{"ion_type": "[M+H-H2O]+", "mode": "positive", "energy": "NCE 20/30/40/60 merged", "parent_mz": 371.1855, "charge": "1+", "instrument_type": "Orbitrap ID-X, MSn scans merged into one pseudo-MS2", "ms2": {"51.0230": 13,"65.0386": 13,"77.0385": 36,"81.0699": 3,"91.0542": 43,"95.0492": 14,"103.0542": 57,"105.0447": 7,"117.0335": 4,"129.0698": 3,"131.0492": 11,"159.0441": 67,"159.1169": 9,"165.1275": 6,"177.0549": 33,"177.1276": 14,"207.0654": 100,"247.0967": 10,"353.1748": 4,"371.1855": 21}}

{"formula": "C22H28O6", "smiles": "COc1c(C)c2c(c(O)c1CC=C(C)CCC=C(C)CCC(=O)O)C(=O)OC2", "name": "Mycophenolic acid IV"}
